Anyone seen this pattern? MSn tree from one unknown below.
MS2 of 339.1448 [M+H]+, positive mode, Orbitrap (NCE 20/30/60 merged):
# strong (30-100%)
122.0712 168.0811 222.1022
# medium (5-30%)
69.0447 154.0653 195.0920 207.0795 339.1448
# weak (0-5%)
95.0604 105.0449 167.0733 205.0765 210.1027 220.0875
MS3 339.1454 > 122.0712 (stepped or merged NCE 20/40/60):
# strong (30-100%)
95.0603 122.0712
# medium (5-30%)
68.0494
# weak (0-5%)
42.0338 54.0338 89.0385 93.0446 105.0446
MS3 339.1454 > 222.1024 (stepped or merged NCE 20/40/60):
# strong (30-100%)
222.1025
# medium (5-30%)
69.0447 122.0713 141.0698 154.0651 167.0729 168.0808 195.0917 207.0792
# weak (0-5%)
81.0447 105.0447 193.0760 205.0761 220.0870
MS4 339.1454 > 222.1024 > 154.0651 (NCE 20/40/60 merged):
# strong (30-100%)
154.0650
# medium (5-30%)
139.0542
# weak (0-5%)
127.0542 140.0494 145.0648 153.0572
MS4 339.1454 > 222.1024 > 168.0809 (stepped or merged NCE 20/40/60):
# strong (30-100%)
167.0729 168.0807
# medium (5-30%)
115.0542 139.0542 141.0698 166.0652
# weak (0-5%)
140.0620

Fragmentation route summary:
C18H19N4O3+ -(C12H11NO3)-> C6H8N3+
C18H19N4O3+ -(C4H7NO3)-> C14H12N3+ -(C3H4N2)-> C11H8N+
C18H19N4O3+ -(C4H7NO3)-> C14H12N3+ -(C2H2N2)-> C12H10N+
1. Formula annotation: C18H18N4O3
2. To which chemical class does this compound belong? Organoheterocyclic compounds / Imidazopyridines
3. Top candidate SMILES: O=C(O)CCC(=O)N1CCc2[nH]cnc2C1c1cccc2[nH]ccc12
